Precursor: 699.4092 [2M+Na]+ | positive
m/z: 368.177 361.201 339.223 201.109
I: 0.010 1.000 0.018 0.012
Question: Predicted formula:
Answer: C20H26N4O
Question: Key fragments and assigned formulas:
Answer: 361.201 C20H26N4NaO+
Question: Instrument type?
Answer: Bruker timsTOF Pro 2
Question: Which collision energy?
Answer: 60 eV
Question: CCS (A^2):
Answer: 263.1
